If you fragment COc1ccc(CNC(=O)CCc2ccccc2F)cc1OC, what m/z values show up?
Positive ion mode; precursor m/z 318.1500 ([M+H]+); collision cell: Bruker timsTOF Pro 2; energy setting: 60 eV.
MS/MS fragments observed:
107.050 (100) = C7H7O+, 151.077 (50), 135.045 (26), 108.057 (23) = C7H8O+, 91.055 (20), 105.034 (20), 90.047 (20) = C7H6+, 79.055 (14) = C6H7+, 77.040 (13), 106.041 (7) = C7H6O+, 118.041 (6) = C8H6O+, 106.044 (4), 80.064 (4) = C6H8+, 123.062 (3) = C8H8F+, 103.055 (3), 121.029 (3) = C7H5O2+
CCS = 173.7
